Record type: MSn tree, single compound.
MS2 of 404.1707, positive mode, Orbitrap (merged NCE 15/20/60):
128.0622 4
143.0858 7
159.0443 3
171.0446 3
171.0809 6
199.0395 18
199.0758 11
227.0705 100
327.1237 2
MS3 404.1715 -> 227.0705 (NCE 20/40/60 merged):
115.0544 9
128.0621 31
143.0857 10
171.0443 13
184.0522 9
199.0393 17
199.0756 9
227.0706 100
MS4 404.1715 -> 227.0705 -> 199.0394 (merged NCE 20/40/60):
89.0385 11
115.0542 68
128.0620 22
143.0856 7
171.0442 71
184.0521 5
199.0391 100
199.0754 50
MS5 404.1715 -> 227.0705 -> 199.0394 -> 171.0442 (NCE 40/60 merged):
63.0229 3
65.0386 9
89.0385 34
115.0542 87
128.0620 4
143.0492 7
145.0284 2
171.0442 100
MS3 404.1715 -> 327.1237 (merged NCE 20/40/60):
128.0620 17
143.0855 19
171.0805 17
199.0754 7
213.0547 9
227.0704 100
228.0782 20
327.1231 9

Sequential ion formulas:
C21H26NO7+ -(C7H15NO4)-> C14H11O3+ -(C2H4)-> C12H7O3+ -(CO)-> C11H7O2+
C21H26NO7+ -(C2H7NO2)-> C19H19O5+
Adduct	[M+NH4]+
Formula	C21H22O7
Name	DL-Praeruptorin A
Smiles	CC=C(C)C(=O)OC1C(OC(C)=O)c2c(ccc3ccc(=O)oc23)OC1(C)C
